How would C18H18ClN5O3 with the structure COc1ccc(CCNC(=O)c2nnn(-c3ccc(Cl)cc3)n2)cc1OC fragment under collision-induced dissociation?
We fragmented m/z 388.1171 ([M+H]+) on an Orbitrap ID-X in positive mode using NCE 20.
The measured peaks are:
- 30-100%: 126.0104	165.0909	190.0863	315.0894
- 5-30%: 127.0181	128.0260	153.0211	189.0784	207.1125	208.0966	220.0966	221.1046	233.0921	234.0997	258.1127	299.0582	300.0661	343.0835	388.1164
- 0-5%: 332.1157
